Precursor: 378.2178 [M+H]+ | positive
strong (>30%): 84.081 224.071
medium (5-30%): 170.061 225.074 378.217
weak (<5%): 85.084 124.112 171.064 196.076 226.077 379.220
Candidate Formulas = C23H27N3O2 (+0.5 ppm), C18H30F3N3S (-1.9 ppm), C18H28ClN7 (+2.8 ppm), C16H32N3O5P (+6.8 ppm); 43 CHNOPSFCl formulas within 10 ppm
Formula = C23H27N3O2
Fragments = 224.071 C14H10NO2+; 170.061 C11H8NO+; 84.081 C5H10N+
Name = N-phenyl-3-{3-[(pyrrolidin-1-yl)methyl]pyrrolidine-1-carbonyl}benzamide
Smiles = O=C(Nc1ccccc1)c1cccc(C(=O)N2CCC(CN3CCCC3)C2)c1
Instrument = Bruker timsTOF Pro 2
Collision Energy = 40 eV
Ccs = 193.7
